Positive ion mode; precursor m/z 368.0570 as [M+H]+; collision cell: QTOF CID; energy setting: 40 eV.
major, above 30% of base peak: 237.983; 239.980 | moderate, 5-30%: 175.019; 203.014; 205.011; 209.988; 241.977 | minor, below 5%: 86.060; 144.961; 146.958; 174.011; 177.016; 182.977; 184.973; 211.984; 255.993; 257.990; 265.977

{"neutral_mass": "367.0490", "formula": "C16H15Cl2N3O3", "rdbe": "10", "groups": "amide; benzene ring; pyridine; aryl chloride", "smiles": "NC(=O)CCCNC(=O)c1cccc(Oc2ccc(Cl)c(Cl)c2)n1"}
